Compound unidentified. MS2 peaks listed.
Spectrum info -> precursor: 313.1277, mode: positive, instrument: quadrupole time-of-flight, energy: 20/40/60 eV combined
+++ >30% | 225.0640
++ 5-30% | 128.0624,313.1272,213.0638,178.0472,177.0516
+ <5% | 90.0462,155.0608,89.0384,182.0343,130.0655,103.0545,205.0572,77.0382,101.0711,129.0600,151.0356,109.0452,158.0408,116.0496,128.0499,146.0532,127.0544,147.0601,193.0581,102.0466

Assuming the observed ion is [M+H]+, M is 313.1277 - 1.0073 = 312.1204 Da.
Filtering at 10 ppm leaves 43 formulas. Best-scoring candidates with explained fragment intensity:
C9H21FN6OS2 +0.6 ppm, 82%
C14H15F3N4O +2.0 ppm, 98%
C12H12N10O +2.8 ppm, 90%
C12H20N6S2 +4.3 ppm, 81%
C7H12F4N10 +7.0 ppm, 91%
Top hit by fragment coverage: C14H15F3N4O [+2.0 ppm, RDBE 8]
The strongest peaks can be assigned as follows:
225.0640 C11H8F3N2+, loss of C3H8N2O
213.0638 C10H8F3N2+, loss of C4H8N2O
155.0608 C10H7N2+, loss of C4H9F3N2O
89.0384 C7H5+, loss of C7H11F3N4O
On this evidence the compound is 3-ethyl-1-({4-[3-(trifluoromethyl)-1H-pyrazol-1-yl]phenyl}methyl)urea (C14H15F3N4O), SMILES CCNC(=O)NCc1ccc(-n2ccc(C(F)(F)F)n2)cc1.
